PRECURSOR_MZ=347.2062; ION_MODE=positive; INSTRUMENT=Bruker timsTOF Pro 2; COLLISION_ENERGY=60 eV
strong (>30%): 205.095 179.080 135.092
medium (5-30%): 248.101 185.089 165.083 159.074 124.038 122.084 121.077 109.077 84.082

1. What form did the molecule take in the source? [M+H]+
2. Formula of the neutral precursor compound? C16H25F3N4O
3. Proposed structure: c1(C)nn(CC(F)(F)F)c(C)c1C(C)NC(=O)N1CCCC1(C)C
